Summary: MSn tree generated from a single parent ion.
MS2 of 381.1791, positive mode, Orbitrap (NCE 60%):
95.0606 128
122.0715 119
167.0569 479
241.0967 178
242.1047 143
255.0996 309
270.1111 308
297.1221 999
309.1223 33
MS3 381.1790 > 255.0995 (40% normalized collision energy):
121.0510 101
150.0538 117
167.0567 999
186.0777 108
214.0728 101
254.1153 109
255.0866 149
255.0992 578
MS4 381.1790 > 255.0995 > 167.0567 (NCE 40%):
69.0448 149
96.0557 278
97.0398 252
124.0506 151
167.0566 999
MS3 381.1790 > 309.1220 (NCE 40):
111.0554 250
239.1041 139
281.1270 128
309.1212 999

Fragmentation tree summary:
C18H21N8O2+ -(C4H8O)-> C14H13N8O+
1. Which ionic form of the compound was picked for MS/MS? [M+H]+
2. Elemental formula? C18H20N8O2
3. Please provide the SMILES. n1c(Nc2cn3ncnc3cc2C)ncc2c1n(C1CCOCC1)c(=O)n2C
